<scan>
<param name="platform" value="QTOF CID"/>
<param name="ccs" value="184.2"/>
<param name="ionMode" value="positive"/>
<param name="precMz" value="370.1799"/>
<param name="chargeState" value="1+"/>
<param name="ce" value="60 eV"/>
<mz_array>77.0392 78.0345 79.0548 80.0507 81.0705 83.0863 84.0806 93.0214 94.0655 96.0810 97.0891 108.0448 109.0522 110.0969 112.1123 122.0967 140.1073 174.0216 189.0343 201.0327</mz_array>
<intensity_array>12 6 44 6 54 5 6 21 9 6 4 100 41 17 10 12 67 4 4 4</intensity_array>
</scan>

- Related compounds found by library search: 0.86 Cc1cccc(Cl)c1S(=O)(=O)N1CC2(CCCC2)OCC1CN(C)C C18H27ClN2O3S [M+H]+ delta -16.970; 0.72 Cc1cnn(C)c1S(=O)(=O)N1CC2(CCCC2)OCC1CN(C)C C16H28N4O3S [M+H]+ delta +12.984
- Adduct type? [M+H]+
- What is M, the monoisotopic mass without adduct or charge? 369.1722
- What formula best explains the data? C17H27N3O4S
- What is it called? ({9-[(5-methoxypyridin-3-yl)sulfonyl]-6-oxa-9-azaspiro[4.5]decan-8-yl}methyl)dimethylamine
- Propose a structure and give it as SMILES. COc1cncc(S(=O)(=O)N2CC3(CCCC3)OCC2CN(C)C)c1
